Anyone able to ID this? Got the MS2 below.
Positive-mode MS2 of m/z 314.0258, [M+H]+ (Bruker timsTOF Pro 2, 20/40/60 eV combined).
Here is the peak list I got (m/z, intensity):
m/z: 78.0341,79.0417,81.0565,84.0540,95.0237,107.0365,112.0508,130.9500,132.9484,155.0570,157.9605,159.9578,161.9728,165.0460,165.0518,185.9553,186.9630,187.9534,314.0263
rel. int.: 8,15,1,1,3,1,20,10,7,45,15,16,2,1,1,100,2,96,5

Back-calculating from [M+H]+, 314.0258 - 1.0073 yields a neutral mass of 313.0185 Da.
The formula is C10H12BrN5O2 (+3.5 ppm, RDBE 7).
With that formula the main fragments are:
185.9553 C6H5BrNO+, loss of C4H8N4O
157.9605 C5H5BrN+, loss of C5H8N4O2
155.0570 C5H7N4O2+, loss of C5H6BrN
112.0508 C4H6N3O+, loss of C6H7BrN2O
79.0417 C5H5N+, loss of C5H8BrN4O2
78.0341 C5H4N+, loss of C5H9BrN4O2
Substructures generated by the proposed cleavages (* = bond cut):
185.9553 *C(=O)c1cc(Br)cn1C
157.9605 *c1cc(Br)cn1C
155.0570 *C(=O)NCCc1n[nH]c(=O)[nH]1
112.0508 *CCc1n[nH]c(=O)[nH]1
We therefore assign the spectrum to Cn1cc(Br)cc1C(=O)NCCc1n[nH]c(=O)[nH]1, a compound of formula C10H12BrN5O2.
